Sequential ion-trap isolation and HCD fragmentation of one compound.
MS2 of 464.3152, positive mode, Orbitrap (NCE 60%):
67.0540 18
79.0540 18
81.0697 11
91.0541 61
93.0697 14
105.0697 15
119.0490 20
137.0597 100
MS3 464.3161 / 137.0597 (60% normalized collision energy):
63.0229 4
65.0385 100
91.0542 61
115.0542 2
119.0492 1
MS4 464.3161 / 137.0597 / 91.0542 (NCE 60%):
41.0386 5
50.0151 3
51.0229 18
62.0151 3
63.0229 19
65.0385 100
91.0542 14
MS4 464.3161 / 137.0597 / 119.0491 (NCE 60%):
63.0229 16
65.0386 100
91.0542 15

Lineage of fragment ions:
C30H42NO3+, minus C22H33NO gives C8H9O2+, minus CH2O2 gives C7H7+
C30H42NO3+, minus C22H33NO gives C8H9O2+, minus H2O gives C8H7O+
- which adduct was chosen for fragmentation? [M+H]+
- Which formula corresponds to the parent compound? C30H41NO3
- SMILES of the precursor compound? CCC=CCC=CCC=CCC=CCC=CCC=CCCC(=O)NCCc1ccc(O)c(O)c1
- What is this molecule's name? dopamine-C22:6
